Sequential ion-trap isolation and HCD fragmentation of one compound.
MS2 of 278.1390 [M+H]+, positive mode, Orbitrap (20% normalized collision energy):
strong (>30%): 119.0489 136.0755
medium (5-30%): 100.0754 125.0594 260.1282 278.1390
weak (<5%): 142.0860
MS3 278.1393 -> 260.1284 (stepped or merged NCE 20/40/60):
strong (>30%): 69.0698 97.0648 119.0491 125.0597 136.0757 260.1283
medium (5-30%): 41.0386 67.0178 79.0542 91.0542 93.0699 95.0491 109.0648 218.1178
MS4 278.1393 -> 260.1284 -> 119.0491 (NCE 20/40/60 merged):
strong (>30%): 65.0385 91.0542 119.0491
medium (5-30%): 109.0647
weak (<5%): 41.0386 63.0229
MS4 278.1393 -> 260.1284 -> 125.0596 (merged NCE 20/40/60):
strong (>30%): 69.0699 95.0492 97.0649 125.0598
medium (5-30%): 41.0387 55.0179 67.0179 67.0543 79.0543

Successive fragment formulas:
C15H20NO4+ -(H2O)-> C15H18NO3+ -(C7H11NO2)-> C8H7O+
C15H20NO4+ -(H2O)-> C15H18NO3+ -(C8H9NO)-> C7H9O2+
formula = C15H19NO4
smiles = Cc1ccc(C(=O)NC2(CC(=O)O)CCOCC2)cc1
